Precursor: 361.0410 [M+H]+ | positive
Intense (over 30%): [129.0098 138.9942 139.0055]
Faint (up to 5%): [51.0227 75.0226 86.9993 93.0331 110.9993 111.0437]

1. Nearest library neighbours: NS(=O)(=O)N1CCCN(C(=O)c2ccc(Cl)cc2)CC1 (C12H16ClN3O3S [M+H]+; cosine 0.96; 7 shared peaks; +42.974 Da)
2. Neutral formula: C17H13ClN2O3S
3. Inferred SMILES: C(=O)(c1cccc(Cl)c1)n1c(SC)nc2cc3c(cc21)OCCO3
4. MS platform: Orbitrap ID-X
5. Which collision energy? 60% (normalized)
